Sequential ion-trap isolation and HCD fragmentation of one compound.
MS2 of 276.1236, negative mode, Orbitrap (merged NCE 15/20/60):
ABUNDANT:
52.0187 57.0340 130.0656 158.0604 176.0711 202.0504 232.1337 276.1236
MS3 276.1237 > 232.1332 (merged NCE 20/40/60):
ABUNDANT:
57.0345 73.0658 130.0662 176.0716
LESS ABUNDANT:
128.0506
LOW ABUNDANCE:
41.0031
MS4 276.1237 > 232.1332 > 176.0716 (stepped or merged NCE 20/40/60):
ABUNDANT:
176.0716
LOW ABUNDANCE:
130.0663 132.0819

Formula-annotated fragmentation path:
C15H18NO4- -(CO2)-> C14H18NO2- -(C4H8)-> C10H10NO2-
ADDUCT	[M-H]-
FORMULA	C15H19NO4
SMILES	CC(C)(C)OC(=O)N1c2ccccc2CCC1C(=O)O
